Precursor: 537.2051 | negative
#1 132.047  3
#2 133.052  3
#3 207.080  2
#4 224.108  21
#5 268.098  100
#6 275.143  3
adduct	[2M-H]-
neutral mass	269.1052
formula	C16H15NO3
precursor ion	C32H29N2O6-
smiles	Cc1ccc(CC(=O)Nc2ccc(C(=O)O)cc2)cc1
name	4-[2-(4-methylphenyl)acetamido]benzoic acid
instrument	Bruker timsTOF Pro 2
collision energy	20/40/60 eV combined
